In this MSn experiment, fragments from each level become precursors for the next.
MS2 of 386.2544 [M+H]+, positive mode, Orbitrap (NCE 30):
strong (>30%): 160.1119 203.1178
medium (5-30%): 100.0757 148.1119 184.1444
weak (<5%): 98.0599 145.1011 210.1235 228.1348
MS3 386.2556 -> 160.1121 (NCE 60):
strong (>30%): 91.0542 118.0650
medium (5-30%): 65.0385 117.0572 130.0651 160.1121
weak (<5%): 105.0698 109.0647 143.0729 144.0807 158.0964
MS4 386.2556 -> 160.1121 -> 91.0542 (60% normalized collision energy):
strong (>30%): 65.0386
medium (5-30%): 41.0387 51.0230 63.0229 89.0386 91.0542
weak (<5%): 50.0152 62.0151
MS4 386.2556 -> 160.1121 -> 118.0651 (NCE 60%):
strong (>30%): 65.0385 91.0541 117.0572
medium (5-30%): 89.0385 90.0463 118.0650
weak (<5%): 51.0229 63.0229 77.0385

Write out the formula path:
C21H32N5O2+ -(C10H18N4O2)-> C11H14N+ -(C4H7N)-> C7H7+
C21H32N5O2+ -(C10H18N4O2)-> C11H14N+ -(C3H6)-> C8H8N+
Which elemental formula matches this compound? C21H31N5O2
Putative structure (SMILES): O=C(NCc1ccccc1N1CCCC1)N1CCN(C(=O)N2CCCC2)CC1
